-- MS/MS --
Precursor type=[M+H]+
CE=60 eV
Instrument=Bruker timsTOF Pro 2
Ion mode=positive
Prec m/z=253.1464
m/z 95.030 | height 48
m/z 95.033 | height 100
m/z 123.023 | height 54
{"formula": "C12H17FN4O", "smiles": "CCNC(N)=NCCNC(=O)c1ccc(F)cc1"}
